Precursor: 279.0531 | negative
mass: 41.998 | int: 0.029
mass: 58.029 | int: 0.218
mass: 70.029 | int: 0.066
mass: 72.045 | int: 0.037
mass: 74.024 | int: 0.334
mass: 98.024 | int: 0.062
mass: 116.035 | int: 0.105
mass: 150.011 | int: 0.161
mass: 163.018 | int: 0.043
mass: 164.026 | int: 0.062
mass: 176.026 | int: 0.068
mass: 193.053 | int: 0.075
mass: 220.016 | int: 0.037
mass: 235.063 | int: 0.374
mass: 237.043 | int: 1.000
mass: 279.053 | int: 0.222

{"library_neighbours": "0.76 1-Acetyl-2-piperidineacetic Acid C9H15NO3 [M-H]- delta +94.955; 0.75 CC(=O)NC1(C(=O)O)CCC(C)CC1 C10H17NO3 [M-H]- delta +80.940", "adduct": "[M-H]-", "neutral_mass": "280.0615", "formula": "C13H13ClN2O3", "diagnostic_ions": "74.024 = glycinate", "groups": "carboxylic acid; amide; benzene ring; indole; aryl chloride", "smiles": "CC(=O)NC(Cc1c[nH]c2c(Cl)cccc12)C(=O)O", "instrument": "Orbitrap ID-X", "collision_energy": "NCE 30%"}
